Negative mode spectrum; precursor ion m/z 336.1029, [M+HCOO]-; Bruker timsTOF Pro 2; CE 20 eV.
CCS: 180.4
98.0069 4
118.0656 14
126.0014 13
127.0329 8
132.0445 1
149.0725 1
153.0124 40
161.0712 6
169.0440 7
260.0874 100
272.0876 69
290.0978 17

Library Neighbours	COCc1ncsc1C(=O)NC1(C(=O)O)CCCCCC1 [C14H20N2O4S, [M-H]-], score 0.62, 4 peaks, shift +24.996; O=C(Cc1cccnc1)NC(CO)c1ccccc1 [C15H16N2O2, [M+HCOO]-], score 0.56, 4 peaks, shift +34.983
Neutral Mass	291.1041
Candidate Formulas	C14H17N3O2S (+1.9 ppm), C11H18FN3O3S (-2.0 ppm), C9H18ClN7S (+4.8 ppm), C14H14FN3O3 (+9.5 ppm), C11H21N3O2S2 (-9.7 ppm); 35 CHNOPSFCl formulas within 10 ppm
Formula	C14H17N3O2S
Fragments	290.0978 C14H16N3O2S-, 272.0876 C14H14N3OS-, 260.0874 C13H14N3OS-, 169.0440 C7H9N2OS-, 153.0124 C6H5N2OS-, 127.0329 C5H7N2S-, 126.0014 C5H4NOS-, 118.0656 C8H8N-
Groups	alcohol, urea, benzene ring, thiazole
Smiles	Cc1ncsc1CNC(=O)NC(CO)c1ccccc1
